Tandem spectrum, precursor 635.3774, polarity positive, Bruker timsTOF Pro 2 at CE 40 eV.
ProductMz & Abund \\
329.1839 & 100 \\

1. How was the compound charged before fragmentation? [2M+Na]+
2. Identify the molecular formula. C17H26N2O3
3. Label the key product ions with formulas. 329.1839 C17H26N2NaO3+
